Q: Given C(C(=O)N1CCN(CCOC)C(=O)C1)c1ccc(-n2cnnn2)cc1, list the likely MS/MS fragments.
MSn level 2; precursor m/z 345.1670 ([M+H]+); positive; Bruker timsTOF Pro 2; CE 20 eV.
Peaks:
{285.136, 1000},
{127.088, 184} C6H11N2O+,
{131.061, 59} C8H7N2+,
{260.140, 57},
{159.114, 57} C7H15N2O2+,
{159.056, 29},
{313.141, 25} C15H17N6O2+,
{131.119, 22} C6H15N2O+
CCS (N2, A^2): 175.6
